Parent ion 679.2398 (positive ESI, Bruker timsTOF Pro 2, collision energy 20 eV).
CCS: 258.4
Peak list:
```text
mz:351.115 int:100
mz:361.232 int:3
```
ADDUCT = [2M+Na]+
FORMULA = C15H21FN2O3S
PRECURSOR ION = C30H42F2N4NaO6S2+
RDBE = 6
